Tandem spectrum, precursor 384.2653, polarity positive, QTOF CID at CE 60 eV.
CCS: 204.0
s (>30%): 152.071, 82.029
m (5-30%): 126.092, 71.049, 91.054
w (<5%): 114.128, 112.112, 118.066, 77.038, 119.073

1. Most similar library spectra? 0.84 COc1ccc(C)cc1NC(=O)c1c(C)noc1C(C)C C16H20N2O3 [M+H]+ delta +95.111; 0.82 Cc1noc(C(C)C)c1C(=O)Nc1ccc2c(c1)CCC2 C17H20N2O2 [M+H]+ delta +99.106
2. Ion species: [M+H]+
3. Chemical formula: C23H33N3O2
4. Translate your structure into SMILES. Cc1noc(C(C)C)c1C(=O)NCc1ccc(CN2CC(C)CC(C)C2)cc1
